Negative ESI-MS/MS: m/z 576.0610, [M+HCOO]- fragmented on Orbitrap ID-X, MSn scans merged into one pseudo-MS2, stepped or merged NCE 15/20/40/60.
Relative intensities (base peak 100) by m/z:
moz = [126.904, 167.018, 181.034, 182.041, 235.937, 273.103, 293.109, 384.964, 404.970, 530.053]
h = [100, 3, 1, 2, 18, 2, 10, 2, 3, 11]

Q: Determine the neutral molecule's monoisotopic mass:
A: 531.0631
Q: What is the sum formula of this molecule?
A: C21H21F3IN3O2
Q: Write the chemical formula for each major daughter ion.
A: 126.904 I-
Q: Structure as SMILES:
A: O=C(c1ccc(F)c(F)c1Nc1ccc(I)cc1F)N1CC(O)(C2CCCCN2)C1
Q: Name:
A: Cobimetinib
